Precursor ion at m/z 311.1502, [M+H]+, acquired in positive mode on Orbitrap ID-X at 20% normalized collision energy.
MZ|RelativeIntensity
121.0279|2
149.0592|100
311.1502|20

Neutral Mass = 310.1430
Candidate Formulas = C17H18N4O2 (-0.2 ppm), C8H20FN8O2P (-0.5 ppm), C9H20ClFN8O (-1.1 ppm), C16H22O6 (+4.1 ppm); 18 CHNOPSFCl formulas within 5 ppm
Formula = C17H18N4O2
Precursor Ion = C17H19N4O2+
Groups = amide; benzene ring; pyridine; imidazole
Smiles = CCOc1ccc(C(=O)Nc2nc3cccnc3n2CC)cc1
